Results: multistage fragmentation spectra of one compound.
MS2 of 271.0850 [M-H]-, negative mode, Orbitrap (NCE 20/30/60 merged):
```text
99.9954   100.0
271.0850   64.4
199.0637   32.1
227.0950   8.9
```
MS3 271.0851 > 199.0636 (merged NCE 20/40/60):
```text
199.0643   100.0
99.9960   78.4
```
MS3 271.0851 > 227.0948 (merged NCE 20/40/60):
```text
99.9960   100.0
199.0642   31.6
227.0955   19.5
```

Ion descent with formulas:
C12H16ClN2O3- -(C3H4O2)-> C9H12ClN2O-
C12H16ClN2O3- -(CO2)-> C11H16ClN2O-
1. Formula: C12H17ClN2O3
2. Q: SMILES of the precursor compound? CCn1cc(Cl)cc1C(=O)NC(C(=O)O)C(C)C
